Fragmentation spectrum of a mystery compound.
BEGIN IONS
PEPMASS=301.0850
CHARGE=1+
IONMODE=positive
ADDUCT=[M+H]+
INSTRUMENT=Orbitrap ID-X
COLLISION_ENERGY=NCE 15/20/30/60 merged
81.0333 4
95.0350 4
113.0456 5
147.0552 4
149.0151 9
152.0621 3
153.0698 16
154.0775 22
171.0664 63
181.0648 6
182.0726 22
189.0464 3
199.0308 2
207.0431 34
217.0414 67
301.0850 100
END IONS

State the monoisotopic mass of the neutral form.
300.0778
Determine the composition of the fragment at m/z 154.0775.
C12H10+
Neutral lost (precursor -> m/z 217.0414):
C2H4N4
Deduce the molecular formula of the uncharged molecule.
C15H13ClN4O
Contained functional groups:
aniline nitrogen; benzene ring; furan; aryl chloride
Structure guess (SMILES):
n1cnn2c1NC(c1ccccc1Cl)CC2c1ccco1
